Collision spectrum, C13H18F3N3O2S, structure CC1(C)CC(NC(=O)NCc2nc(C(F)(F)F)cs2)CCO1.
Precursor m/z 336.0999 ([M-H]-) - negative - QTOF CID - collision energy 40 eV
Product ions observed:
151.978:1000 "C4HF3NS-", 81.976:708 "C3NS-", 131.972:510 "C4F2NS-", 293.094:228 "C12H16F3N2OS-", 153.103:58 "C8H13N2O-", 273.089:50, 102.017:34, 201.065:32, 181.006:29 "C5H4F3N2S-", 182.990:23
CCS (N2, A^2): 173.4
